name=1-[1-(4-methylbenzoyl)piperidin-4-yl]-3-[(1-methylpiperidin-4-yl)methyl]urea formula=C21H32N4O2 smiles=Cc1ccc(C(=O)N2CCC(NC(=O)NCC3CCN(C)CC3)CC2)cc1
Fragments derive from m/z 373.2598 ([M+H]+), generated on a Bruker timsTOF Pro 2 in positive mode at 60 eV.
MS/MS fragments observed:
BIG PEAKS [30-100%]: 155.118 [C8H15N2O+], 112.113 [C7H14N+], 119.050 [C8H7O+], 91.055 [C7H7+]. MID-SIZE PEAKS [5-30%]: 110.097 [C7H12N+]. SMALL PEAKS [0-5%]: 84.081 [C5H10N+], 83.073 [C5H9N+], 70.066 [C4H8N+].
CCS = 185.6
